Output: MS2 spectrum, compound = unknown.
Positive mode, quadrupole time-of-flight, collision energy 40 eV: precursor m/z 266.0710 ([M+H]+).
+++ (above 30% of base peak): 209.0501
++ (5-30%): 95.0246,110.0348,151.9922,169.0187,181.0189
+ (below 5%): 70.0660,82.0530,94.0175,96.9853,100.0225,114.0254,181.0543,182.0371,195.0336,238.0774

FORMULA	C10H11N5O2S
GROUPS	lactam, aniline nitrogen, piperazine
SMILES	CC1CN(c2nnc(-c3ccon3)s2)CC(=O)N1
